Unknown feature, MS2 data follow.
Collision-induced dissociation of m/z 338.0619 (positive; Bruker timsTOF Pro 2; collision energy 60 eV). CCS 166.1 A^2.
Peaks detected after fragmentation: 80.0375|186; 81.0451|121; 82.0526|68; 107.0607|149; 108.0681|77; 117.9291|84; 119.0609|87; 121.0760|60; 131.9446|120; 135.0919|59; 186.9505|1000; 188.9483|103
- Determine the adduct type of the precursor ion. [M+H]+
- If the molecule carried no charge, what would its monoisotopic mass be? 337.0538
- Looking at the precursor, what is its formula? C13H17BrN5O+
- Best-fit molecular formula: C13H16BrN5O
- So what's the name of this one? 1-(4-bromo-1-methyl-1H-pyrazole-5-carbonyl)-2-(1H-imidazol-2-yl)piperidine
- Structure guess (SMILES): Cn1ncc(Br)c1C(=O)N1CCCCC1c1ncc[nH]1
